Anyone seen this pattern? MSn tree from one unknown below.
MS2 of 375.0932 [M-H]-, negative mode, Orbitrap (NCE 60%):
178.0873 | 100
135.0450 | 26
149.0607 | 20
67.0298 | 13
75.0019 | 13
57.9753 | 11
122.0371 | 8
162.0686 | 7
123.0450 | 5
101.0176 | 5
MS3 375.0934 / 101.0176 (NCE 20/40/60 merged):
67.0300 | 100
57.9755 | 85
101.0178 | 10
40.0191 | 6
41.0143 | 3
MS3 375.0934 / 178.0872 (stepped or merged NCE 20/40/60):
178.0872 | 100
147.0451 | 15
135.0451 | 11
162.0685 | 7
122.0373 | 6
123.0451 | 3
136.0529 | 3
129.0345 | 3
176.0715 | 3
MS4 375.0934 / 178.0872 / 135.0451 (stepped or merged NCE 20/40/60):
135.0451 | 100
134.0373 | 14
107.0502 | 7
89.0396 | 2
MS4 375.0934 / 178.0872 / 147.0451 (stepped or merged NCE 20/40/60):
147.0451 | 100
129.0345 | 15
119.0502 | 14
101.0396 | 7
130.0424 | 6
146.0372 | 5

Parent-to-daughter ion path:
C19H20ClN2O2S-, minus C16H15ClO2 gives C3H5N2S-
C19H20ClN2O2S-, minus C9H8ClNS gives C10H12NO2-, minus C2H5N gives C8H7O2-
C19H20ClN2O2S-, minus C9H8ClNS gives C10H12NO2-, minus CH5N gives C9H7O2-
1. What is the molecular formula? C19H21ClN2O2S
2. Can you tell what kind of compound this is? Organoheterocyclic compounds / Benzazepines
3. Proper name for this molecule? TO0A0464
4. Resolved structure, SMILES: Oc1cc2c(cc1O)CN(C(=S)NCCc1ccc(Cl)cc1)CCC2
